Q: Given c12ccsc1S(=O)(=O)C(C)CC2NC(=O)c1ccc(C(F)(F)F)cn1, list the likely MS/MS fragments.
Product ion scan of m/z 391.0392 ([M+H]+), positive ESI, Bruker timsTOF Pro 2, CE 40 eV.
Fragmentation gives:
191.044(17) [C7H6F3N2O+], 174.017(29), 156.979(28), 146.022(25) [C6H3F3N+], 139.976(9), 137.043(50), 136.035(100), 135.027(35)
Ion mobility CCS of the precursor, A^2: 182.9
